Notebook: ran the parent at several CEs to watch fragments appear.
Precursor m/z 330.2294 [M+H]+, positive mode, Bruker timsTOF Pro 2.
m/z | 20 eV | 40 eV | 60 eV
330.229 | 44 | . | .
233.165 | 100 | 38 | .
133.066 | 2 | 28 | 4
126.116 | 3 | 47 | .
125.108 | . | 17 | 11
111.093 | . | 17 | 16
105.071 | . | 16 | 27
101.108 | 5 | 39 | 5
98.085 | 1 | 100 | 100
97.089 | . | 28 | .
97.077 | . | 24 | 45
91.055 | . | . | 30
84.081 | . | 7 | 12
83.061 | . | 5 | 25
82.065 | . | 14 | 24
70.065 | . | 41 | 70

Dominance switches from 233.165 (C14H21N2O+) to 98.085 (C5H10N2+) across the collision energy range.
Fragments	233.165 C14H21N2O+; 133.066 C9H9O+; 126.116 C7H14N2+; 125.108 C7H13N2+; 111.093 C6H11N2+; 105.071 C8H9+; 101.108 C5H13N2+; 98.085 C5H10N2+
Formula	C18H27N5O
Name	1-[(4,5-dimethyl-4H-1,2,4-triazol-3-yl)methyl]-4-[2-(3-methylphenoxy)ethyl]piperazine
Smiles	Cc1cccc(OCCN2CCN(Cc3nnc(C)n3C)CC2)c1
